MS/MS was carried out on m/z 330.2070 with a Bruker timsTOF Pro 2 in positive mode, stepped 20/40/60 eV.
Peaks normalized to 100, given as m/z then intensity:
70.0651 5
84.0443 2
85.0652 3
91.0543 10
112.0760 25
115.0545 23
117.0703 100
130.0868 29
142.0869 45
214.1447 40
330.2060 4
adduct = [M+H]+
formula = C20H27NO3
smiles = O=C(CCOC1CCOCC1)N(C1CC1)C1CCc2ccccc21
